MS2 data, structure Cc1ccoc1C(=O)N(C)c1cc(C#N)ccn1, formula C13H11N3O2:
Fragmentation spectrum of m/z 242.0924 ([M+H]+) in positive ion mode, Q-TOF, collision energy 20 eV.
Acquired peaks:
{m_z=242.093, h=14; m_z=214.098, h=10; m_z=160.051, h=100; m_z=122.060, h=65; m_z=109.029, h=76; m_z=103.030, h=11}
CCS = 153.9
